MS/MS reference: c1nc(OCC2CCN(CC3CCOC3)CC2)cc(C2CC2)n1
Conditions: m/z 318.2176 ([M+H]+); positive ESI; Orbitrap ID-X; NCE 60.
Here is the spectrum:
43.0177 5
55.0540 16
57.0696 5
67.0539 9
98.0960 25
110.0961 5
112.1117 7
182.1537 100
